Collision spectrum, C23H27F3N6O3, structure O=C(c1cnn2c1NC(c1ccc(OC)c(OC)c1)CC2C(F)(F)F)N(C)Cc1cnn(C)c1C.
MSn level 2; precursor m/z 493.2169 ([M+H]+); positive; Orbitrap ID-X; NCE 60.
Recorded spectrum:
<masses>56.0495 109.0760 214.0602 245.0786</masses>
<heights>4 100 10 42</heights>
<assignment>"C3H6N+" "C6H9N2+" "" "C12H12F3O2+"</assignment>
